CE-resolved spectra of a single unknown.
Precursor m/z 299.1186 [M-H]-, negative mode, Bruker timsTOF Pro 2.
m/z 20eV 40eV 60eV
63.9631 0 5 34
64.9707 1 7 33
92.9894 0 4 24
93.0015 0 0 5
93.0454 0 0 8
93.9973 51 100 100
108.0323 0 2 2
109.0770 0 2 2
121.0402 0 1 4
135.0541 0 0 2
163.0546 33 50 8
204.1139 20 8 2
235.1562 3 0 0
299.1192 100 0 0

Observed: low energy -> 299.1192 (C12H19N4O3S-) base peak; high energy -> 93.9973 (CH4NO2S-) base peak.
What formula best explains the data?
C12H20N4O3S
Which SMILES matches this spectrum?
c1(C(C)C)[nH]ncc1C(=O)N1CCC(S(=O)(=O)NC)C1
Any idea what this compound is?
N-methyl-1-[5-(propan-2-yl)-1H-pyrazole-4-carbonyl]pyrrolidine-3-sulfonamide
